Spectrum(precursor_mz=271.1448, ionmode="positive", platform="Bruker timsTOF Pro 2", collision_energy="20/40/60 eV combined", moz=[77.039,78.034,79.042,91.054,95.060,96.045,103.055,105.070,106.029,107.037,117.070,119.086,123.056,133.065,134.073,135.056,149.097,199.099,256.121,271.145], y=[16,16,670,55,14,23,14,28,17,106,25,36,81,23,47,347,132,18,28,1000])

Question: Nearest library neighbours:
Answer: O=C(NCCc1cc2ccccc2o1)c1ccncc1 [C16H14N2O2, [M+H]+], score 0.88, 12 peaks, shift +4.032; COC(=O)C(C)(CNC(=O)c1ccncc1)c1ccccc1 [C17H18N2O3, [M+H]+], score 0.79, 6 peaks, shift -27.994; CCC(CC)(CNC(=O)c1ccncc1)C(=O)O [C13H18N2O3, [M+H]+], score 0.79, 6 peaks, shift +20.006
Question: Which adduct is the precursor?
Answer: [M+H]+
Question: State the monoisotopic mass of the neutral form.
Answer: 270.1368
Question: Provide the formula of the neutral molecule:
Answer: C16H18N2O2
Question: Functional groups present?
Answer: amide; methoxy; benzene ring; pyridine
Question: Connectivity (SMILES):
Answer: COc1ccc(C)cc1CCNC(=O)c1ccncc1
